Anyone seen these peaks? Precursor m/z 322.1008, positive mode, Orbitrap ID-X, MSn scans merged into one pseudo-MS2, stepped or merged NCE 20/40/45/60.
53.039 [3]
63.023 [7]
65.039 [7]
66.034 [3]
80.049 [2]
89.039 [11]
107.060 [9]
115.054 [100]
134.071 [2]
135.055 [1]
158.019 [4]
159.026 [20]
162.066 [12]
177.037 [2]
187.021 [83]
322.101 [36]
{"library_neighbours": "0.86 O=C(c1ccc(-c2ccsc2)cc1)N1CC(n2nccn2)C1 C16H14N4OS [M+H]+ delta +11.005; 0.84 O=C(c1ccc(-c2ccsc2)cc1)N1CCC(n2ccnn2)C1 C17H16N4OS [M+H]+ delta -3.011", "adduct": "[M+H]+", "candidate_formulas": "C18H15N3OS (-0.2 ppm), C9H21ClFN3O4S (+3.1 ppm), C11H12FN9S (+4.6 ppm); 27 CHNOPSFCl formulas within 5 ppm", "formula": "C18H15N3OS", "precursor_ion": "C18H16N3OS+", "fragments": "187.021 C11H7OS+, 162.066 C8H8N3O+, 159.026 C10H7S+, 158.019 C10H6S+, 107.060 C6H7N2+, 89.039 C7H5+", "rdbe": "13", "groups": "amide, benzene ring, thiophene, pyrimidine", "smiles": "c1(-c2ccsc2)ccc(C(=O)N2CCc3ncncc3C2)cc1"}
